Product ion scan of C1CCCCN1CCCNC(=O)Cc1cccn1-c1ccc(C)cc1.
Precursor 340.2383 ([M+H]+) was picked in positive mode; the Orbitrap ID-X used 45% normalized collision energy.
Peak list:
strong (>30%): 170.0963 [C12H12N+] 198.0912 [C13H12NO+] 255.1491 [C16H19N2O+]
medium (5-30%): 169.1336 [C9H17N2O+]
weak (<5%): 126.1275 [C8H16N+] 227.1178 [C14H15N2O+] 240.1126
